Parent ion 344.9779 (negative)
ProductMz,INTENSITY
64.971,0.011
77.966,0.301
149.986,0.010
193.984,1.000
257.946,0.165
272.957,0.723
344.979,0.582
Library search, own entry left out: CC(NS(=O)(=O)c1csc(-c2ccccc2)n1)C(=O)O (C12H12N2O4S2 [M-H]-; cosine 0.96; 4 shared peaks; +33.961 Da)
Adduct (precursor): [M-H]-
Which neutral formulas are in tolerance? C12H11ClN2O4S2 (+0.9 ppm), C15H13Cl2FS2 (+9.3 ppm), C10H4F2N4O6S (+9.3 ppm); 133 CHNOPSFCl formulas within 10 ppm
What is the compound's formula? C12H11ClN2O4S2
Calc. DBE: 8
Structure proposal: CC(NS(=O)(=O)c1csc(-c2ccc(Cl)cc2)n1)C(=O)O
MS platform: Bruker timsTOF Pro 2
CE: stepped 20/40/60 eV
CCS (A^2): 175.0
